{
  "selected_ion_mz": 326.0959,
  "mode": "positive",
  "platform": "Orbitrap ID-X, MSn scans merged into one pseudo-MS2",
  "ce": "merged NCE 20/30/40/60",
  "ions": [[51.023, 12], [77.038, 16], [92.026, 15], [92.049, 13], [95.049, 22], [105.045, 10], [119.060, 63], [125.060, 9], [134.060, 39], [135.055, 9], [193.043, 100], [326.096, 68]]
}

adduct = [M+H]+
diagnostic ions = 77.038 = phenyl
formula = C17H15N3O2S
rdbe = 12
smiles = COc1ccc(C=NN=C2SCC(=O)N2c2ccccc2)cc1
